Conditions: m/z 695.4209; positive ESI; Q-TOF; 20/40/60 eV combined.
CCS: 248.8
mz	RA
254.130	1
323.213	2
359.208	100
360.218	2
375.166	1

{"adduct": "[2M+Na]+", "formula": "C17H28N4O3", "smiles": "CN(C)c1noc(CCC(=O)N2CCOC(C3CCCCC3)C2)n1"}
